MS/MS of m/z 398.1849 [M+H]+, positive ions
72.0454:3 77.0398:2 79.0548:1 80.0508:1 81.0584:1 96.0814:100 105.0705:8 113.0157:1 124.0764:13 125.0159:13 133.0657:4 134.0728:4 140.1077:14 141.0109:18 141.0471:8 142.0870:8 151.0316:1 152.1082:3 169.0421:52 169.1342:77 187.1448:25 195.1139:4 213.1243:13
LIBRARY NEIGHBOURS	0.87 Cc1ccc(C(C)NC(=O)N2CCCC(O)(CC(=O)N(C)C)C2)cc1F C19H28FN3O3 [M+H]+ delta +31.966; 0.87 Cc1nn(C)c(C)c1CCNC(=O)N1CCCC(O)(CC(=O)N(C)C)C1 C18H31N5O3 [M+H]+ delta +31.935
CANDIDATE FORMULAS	C20H24ClN7 (-1.4 ppm), C19H28ClN3O4 (+2.0 ppm), C20H23N5O4 (+6.6 ppm), C13H26F2N7O3P (-6.7 ppm); 86 CHNOPSFCl formulas within 10 ppm
FORMULA	C19H28ClN3O4
DIAGNOSTIC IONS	125.0159 = chlorobenzyl
SMILES	Clc1ccc(CNC(=O)N2CCCC(O)(CC(=O)N(C)C)C2)c(OCC)c1
INSTRUMENT	Bruker timsTOF Pro 2
COLLISION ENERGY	40 eV
CCS	190.4
